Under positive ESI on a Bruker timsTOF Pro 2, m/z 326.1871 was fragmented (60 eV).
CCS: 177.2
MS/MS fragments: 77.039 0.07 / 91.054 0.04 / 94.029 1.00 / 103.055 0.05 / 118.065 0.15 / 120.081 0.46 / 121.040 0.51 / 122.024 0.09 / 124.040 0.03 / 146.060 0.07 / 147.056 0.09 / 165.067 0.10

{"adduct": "[M+H]+", "formula": "C19H23N3O2", "smiles": "CC(C)Oc1cccnc1C(=O)N1CCN(c2ccccc2)CC1"}
